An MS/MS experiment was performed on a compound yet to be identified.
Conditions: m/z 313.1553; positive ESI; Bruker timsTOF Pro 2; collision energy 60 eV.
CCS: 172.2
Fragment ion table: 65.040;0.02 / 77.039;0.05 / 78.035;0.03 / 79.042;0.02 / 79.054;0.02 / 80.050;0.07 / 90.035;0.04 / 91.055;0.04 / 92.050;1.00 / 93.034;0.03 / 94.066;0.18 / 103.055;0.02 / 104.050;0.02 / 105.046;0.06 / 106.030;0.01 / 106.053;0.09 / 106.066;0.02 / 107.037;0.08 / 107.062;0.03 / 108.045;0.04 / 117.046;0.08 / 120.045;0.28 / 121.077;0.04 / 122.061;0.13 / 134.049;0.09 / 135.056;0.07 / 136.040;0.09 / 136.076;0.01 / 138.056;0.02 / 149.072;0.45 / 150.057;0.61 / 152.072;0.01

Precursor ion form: [M+H]+
What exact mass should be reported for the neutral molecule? 312.1474
Parent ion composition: C18H21N2O3+
Major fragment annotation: 150.057 C8H8NO2+, 149.072 C8H9N2O+, 92.050 C6H6N+
Assignment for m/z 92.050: C6H6N+
Determine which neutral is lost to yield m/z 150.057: C10H13NO
Which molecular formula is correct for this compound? C18H20N2O3
Total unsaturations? 10
Functional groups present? amide, methoxy, benzene ring, pyridine, morpholine
What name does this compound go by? 4-(2-methoxy-6-methylpyridine-3-carbonyl)-3-phenylmorpholine
Structural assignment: COc1nc(C)ccc1C(=O)N1CCOCC1c1ccccc1
